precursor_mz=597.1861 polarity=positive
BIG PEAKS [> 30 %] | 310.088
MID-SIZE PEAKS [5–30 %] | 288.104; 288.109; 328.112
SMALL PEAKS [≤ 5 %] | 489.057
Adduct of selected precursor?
[2M+Na]+
Neutral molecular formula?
C16H17NO2S
Which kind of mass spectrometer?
Bruker timsTOF Pro 2
CE:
20 eV
Collision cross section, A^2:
228.8
